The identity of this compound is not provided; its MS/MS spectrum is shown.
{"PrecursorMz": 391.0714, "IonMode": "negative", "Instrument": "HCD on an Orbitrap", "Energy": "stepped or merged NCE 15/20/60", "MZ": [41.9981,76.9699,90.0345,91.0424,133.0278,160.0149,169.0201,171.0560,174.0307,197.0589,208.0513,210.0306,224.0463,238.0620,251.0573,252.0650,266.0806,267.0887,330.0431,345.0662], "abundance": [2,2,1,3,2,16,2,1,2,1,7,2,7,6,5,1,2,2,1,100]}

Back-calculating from [M+HCOO]-, 391.0714 - 44.9982 yields a neutral mass of 346.0732 Da.
55 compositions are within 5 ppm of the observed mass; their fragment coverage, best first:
C15H14N4O4S -1.1 ppm, 100%
C10H15ClN8O2S +1.4 ppm, 100%
C16H15FN4S2 +2.8 ppm, 100%
Candidates C15H14N4O4S and C16H15FN4S2 share identical fragment coverage; final call C15H14N4O4S (-1.1 ppm, RDBE 11).
Interpretation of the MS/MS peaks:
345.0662 C15H13N4O4S-, loss of formic acid from the adduct (CH2O2)
251.0573 C13H7N4O2-, loss of C3H8O4S
238.0620 C13H8N3O2-, loss of C3H7NO4S
208.0513 C12H6N3O-, loss of C4H9NO5S
160.0149 C7H2N3O2-, loss of C9H13NO4S
Candidate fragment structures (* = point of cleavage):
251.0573 *Nc1cccc(C(=O)Nc2cnc3onc(*)c3c2)c1
238.0620 *c1cccc(C(=O)Nc2cnc3onc(*)c3c2)c1
160.0149 *C(=O)Nc1cnc2onc(*)c2c1
Result: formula C15H14N4O4S, SMILES Cc1noc2ncc(NC(=O)c3cccc(NS(C)(=O)=O)c3)cc12
